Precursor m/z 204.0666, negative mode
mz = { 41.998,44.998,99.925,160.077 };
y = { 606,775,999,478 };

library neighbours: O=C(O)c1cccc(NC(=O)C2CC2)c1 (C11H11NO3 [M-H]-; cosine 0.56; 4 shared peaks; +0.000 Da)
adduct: [M-H]-
candidate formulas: C11H11NO3 (-0.1 ppm), C6H12ClN5O (+4.1 ppm), C5H12N5O2P (+5.0 ppm); 4 CHNOPSFCl formulas within 5 ppm
formula: C11H11NO3
smiles: O=C(O)c1ccc(C(=O)NC2CC2)cc1
instrument: Orbitrap ID-X
collision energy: 60% (normalized)
